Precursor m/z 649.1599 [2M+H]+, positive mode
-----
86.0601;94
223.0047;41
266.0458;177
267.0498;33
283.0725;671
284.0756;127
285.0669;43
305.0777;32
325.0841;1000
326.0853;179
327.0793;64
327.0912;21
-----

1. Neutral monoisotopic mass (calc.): 324.0755
2. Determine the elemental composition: C12H15F3N2O3S
3. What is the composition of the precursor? C24H31F6N4O6S2+
4. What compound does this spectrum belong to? N-{2-[4-methyl-3-(trifluoromethyl)benzenesulfonamido]ethyl}acetamide
5. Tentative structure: CC(=O)NCCNS(=O)(=O)c1ccc(C)c(C(F)(F)F)c1
6. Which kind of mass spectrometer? Bruker timsTOF Pro 2
7. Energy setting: stepped 20/40/60 eV
8. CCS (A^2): 229.4
